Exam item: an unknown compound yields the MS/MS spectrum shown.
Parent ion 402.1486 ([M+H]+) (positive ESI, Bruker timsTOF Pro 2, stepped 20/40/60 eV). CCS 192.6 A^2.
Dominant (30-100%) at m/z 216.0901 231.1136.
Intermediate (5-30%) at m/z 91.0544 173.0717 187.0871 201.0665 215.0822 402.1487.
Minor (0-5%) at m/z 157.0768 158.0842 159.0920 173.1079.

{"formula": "C20H23N3O4S", "groups": "methoxy, sulfonamide, benzene ring, imidazole", "smiles": "COc1cc(OC)cc(C(NS(=O)(=O)Cc2ccccc2)c2nccn2C)c1"}
